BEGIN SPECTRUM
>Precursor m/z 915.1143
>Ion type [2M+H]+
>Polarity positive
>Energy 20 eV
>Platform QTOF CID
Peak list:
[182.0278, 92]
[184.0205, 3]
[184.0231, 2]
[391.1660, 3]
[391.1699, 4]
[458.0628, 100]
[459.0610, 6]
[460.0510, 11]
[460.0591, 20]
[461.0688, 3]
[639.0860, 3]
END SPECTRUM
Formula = C18H20ClN3O5S2
Smiles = CN(CC(=O)Nc1ccc(Cl)c(S(=O)(=O)N2CCOCC2)c1)C(=O)c1cccs1
